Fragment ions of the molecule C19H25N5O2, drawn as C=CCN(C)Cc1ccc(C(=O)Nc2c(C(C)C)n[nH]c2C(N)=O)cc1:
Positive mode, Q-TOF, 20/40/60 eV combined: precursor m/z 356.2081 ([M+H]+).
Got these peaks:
strong (>30%): 150.067 [C7H8N3O+] 339.183 [C19H23N4O2+] 285.135 [C15H17N4O2+] 188.107 [C12H14NO+]
medium (5-30%): 268.109 [C15H14N3O2+] 356.209 [C19H26N5O2+] 167.093 [C7H11N4O+] 178.062 [C8H8N3O2+] 240.114 [C14H14N3O+] 90.047 [C7H6+] 118.042 [C6H4N3+] 338.198 [C19H24N5O+]
